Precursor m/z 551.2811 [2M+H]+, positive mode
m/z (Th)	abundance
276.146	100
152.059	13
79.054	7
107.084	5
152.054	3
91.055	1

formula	C13H17N5O2
precursor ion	C26H35N10O4+
fragments	276.146 C13H18N5O2+, 152.059 C5H6N5O+, 79.054 C6H7+
smiles	Cn1nnc2c(=O)n(CC3CCC4(CCC4)O3)cnc21
instrument	Bruker timsTOF Pro 2
collision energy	stepped 20/40/60 eV
ccs	236.5
